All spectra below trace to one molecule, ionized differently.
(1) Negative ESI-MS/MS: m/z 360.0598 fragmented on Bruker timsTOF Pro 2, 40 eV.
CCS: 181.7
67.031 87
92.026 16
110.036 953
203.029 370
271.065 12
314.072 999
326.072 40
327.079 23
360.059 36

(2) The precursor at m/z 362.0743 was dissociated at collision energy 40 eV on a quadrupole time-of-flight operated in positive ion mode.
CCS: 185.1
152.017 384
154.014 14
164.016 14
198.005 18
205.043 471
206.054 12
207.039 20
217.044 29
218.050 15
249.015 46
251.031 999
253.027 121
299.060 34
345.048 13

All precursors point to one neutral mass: 361.0671 from 360.0598 as [M-H]-; 361.0670 from 362.0743 as [M+H]+.
Q: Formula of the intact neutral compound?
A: C15H15N5O2S2
Q: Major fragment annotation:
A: from the [M-H]- precursor, 326.072 C15H12N5O2S-, 314.072 C14H12N5O2S-, 203.029 C10H7N2OS-, 110.036 C4H4N3O-, 67.031 C3H3N2-
Q: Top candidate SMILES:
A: NC(=O)c1cnn(CCc2nc3sc4c(c3c(=O)[nH]2)CCSC4)c1
